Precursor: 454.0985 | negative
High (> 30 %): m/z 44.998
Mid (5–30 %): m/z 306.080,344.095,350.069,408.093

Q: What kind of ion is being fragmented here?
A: [M+HCOO]-
Q: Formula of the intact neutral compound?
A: C19H18ClF2N3O3
Q: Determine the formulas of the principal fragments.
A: 408.093 C19H17ClF2N3O3-; 350.069 C19H13ClN3O2-; 44.998 CHO2-
Q: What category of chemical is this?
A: Quinolines and derivatives / Quinoline carboxylic acids
Q: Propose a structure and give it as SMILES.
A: NC1CN(c2c(F)cc3c(=O)c(C(=O)O)cn(C4CC4F)c3c2Cl)CC12CC2
Q: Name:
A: Sitafloxacin
Q: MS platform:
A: Orbitrap ID-X, MSn scans merged into one pseudo-MS2
Q: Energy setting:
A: merged NCE 15/20/40/60
